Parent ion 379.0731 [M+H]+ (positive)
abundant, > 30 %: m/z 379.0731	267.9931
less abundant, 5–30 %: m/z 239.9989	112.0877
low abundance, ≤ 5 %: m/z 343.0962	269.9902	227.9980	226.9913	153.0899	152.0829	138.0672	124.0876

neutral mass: 378.0650
formula: C17H16Cl2N4O2
fragments: 267.9931 C12H8Cl2NO2+, 239.9989 C11H8Cl2NO+, 112.0877 C5H10N3+
smiles: Cc1ccc2c(Cl)cc(Cl)c(OCC(=O)Nc3cc(C)nn3C)c2n1
instrument: Bruker timsTOF Pro 2
collision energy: 20 eV
ccs: 185.3
